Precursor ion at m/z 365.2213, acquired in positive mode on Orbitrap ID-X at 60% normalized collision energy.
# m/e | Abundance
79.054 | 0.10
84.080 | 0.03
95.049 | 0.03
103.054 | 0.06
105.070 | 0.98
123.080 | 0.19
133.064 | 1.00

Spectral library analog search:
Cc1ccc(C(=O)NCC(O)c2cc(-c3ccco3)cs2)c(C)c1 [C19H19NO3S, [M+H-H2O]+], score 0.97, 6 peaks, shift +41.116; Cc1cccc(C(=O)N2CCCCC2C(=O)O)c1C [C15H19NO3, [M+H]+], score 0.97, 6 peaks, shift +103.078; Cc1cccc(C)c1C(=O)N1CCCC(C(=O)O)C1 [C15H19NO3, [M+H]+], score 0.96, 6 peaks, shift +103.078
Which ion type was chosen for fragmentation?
[M+H]+
Which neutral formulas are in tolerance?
C15H32N4O4S (-1.1 ppm), C23H28N2O2 (-2.9 ppm), C11H25F5N8 (+4.9 ppm), C10H27F3N8O3 (-4.9 ppm); 18 CHNOPSFCl formulas within 5 ppm
Empirical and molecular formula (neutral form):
C23H28N2O2
Report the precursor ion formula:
C23H29N2O2+
Product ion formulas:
133.064 C9H9O+; 105.070 C8H9+; 103.054 C8H7+; 95.049 C6H7O+; 84.080 C5H10N+
Output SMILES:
c1ccc(C(=O)NC2(C)CCN(C(=O)c3cccc(C)c3C)C2)c(C)c1C
